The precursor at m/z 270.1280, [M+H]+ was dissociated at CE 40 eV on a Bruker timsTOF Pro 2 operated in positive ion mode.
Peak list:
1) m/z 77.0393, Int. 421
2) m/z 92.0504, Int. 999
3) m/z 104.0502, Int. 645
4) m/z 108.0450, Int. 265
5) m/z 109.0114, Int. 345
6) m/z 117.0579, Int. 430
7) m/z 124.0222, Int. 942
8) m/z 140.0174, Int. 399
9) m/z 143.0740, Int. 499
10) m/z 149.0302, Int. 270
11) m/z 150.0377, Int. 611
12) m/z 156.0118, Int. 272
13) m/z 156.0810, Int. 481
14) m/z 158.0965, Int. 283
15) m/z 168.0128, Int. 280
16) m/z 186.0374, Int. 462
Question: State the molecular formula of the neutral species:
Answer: C12H19N3O2S
Question: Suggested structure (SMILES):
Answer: O=S(=O)(NC)c1ccccc1N1CCC(N)CC1
